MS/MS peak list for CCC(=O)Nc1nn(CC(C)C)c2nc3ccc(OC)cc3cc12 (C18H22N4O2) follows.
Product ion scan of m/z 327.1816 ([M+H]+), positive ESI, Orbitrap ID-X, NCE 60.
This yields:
172.0740 14
187.0862 8
198.0658 5 C11H8N3O+
200.0689 12
215.0924 100 C11H11N4O+
253.1082 9 C14H13N4O+
271.1189 6 C14H15N4O2+
271.1555 4 C15H19N4O+
